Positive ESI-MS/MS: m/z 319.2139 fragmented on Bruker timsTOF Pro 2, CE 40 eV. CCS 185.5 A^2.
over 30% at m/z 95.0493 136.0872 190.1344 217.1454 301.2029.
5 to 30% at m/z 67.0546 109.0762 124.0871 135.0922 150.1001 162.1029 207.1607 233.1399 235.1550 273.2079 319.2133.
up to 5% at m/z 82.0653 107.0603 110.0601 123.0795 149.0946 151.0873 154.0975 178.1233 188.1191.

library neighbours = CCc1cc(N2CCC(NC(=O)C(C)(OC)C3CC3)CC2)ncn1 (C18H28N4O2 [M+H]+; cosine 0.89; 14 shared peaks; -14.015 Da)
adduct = [M+H]+
formula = C17H26N4O2
fragments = 301.2029 C17H25N4O+, 233.1399 C12H17N4O+, 217.1454 C12H17N4+, 207.1607 C11H19N4+, 190.1344 C11H16N3+, 136.0872 C7H10N3+, 109.0762 C6H9N2+, 95.0493 C6H7O+
groups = amide, alcohol, piperidine, pyrimidine
smiles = Cc1cc(N2CCC(NC(=O)C(C)(O)C3CC3)CC2)nc(C)n1
